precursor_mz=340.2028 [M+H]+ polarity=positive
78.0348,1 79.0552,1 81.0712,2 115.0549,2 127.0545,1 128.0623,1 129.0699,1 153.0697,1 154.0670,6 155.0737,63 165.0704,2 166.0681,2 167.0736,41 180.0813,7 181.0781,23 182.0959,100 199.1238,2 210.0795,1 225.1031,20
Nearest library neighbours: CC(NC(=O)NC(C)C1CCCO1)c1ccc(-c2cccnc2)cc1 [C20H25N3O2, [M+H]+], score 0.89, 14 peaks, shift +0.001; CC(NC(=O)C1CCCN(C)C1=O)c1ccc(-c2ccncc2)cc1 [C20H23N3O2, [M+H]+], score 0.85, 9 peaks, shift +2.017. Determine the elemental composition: C20H25N3O2. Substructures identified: urea, benzene ring, pyridine. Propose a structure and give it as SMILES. CC(NC(=O)NCCC1CCCO1)c1ccc(-c2cccnc2)cc1. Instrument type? Bruker timsTOF Pro 2. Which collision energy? 60 eV. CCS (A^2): 198.5.
